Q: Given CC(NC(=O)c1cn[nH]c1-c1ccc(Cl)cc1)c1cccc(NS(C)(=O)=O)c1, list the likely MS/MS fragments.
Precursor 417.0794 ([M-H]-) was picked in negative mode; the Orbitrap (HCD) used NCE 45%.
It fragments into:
<mzs>177.022 196.043 302.117 338.094 243.096 204.009 339.102 176.014 242.093 76.970 239.049 78.985 301.110 126.995 417.078 118.066 192.010 213.070 63.962</mzs>
<intensities>100 74 63 42 22 17 15 14 11 10 9 6 6 6 5 5 5 5 4</intensities>
